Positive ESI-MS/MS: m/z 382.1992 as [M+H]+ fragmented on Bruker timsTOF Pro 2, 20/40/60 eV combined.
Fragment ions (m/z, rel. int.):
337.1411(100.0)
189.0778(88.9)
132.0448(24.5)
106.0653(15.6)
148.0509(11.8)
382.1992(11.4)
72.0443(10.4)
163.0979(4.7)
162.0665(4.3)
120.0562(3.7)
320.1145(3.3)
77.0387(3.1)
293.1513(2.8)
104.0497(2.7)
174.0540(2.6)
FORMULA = C19H23N7O2
SMILES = CN(C)C(=O)Nc1cccc(CNC(=O)c2cn(C)nc2-c2cnn(C)c2)c1
